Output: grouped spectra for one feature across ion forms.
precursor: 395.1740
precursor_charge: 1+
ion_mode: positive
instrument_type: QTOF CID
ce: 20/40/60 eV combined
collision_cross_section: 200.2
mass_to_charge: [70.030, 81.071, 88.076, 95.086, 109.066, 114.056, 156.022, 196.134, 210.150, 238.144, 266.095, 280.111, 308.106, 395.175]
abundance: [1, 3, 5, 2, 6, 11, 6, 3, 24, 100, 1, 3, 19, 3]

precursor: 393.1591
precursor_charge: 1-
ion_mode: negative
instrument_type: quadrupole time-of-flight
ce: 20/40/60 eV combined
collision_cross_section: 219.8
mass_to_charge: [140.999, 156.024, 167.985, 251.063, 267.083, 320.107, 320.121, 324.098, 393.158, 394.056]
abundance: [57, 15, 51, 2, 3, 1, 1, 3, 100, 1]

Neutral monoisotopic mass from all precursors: 394.1667 from 395.1740 as [M+H]+; 394.1664 from 393.1591 as [M-H]-.
Question: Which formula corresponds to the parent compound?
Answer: C20H27ClN2O4
Question: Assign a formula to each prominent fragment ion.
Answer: from the [M-H]- precursor, 324.098 C16H19ClNO4-, 167.985 C7H3ClNO2-
Question: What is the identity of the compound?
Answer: N-(3-chloro-4-methoxyphenyl)-2-{1-[2-(morpholin-4-yl)-2-oxoethyl]cyclopentyl}acetamide
Question: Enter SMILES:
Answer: COc1ccc(NC(=O)CC2(CC(=O)N3CCOCC3)CCCC2)cc1Cl
